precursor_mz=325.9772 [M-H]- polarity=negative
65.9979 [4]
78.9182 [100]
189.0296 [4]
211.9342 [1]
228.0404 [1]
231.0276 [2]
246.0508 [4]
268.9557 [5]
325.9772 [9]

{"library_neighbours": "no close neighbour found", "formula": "C11H10BrN3O4", "fragments": "246.0508 C11H8N3O4-, 78.9182 Br-", "diagnostic_ions": "78.9182 = bromide", "smiles": "Cn1c(NC(=O)c2ccc(Br)o2)cc(=O)n(C)c1=O", "name": "5-bromo-N-(1,3-dimethyl-2,6-dioxo-1,2,3,6-tetrahydro-4-pyrimidinyl)-2-furamide", "instrument": "Orbitrap ID-X", "collision_energy": "NCE 30%"}
